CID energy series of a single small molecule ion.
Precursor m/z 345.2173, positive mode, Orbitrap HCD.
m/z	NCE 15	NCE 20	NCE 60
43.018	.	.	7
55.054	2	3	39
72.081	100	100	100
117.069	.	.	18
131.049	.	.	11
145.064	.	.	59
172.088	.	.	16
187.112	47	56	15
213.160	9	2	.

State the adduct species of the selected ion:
[M+H]+
Which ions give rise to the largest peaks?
187.112 C13H15O+, 172.088 C12H12O+, 145.064 C10H9O+, 131.049 C9H7O+, 117.069 C9H9+, 72.081 C4H10N+, 55.054 C4H7+
Proposed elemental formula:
C20H28N2O3
Annotated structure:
Cc1c(C(NC(=O)NC2CCC(O)CC2)C(C)C)oc2ccccc12
